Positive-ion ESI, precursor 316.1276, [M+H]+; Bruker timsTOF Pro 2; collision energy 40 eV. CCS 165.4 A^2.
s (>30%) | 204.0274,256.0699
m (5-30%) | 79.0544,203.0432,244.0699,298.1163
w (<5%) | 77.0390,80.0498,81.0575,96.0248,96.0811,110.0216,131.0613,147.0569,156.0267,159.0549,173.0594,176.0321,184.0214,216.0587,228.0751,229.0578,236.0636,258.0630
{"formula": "C14H16F3N3O2", "smiles": "NC12CCC1CN(C(=O)c1cccn(CC(F)(F)F)c1=O)C2"}
